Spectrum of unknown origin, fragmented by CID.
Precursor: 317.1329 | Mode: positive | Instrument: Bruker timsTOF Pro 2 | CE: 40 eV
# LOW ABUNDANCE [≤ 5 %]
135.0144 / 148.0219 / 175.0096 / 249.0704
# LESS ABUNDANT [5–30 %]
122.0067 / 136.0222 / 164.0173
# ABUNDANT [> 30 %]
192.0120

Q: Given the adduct [M+H]+, what is the neutral mass? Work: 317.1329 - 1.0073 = 316.1256 Da.
Mass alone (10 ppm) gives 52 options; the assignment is C17H20N2O2S, error +3.4 ppm, RDBE 9.
Interpreting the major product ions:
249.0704 C12H13N2O2S+, loss of C5H8
192.0120 C9H6NO2S+, loss of C8H15N
175.0096 C9H5NOS+, loss of C8H16NO
164.0173 C8H6NOS+, loss of C9H15NO
136.0222 C7H6NS+, loss of C10H15NO2
135.0144 C7H5NS+, loss of C10H16NO2
122.0067 C6H4NS+, loss of C11H17NO2
Fragment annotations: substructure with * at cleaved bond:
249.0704 *N(C(=O)c1ccc2c(c1)SCC(=O)N2)C1CC1
192.0120 *C(=O)c1ccc2c(c1)SCC(=O)N2
164.0173 *c1ccc2c(c1)SCC(=O)N2
Hence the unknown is CC(C1CC1)N(C(=O)c1ccc2c(c1)SCC(=O)N2)C1CC1, corresponding to C17H20N2O2S.
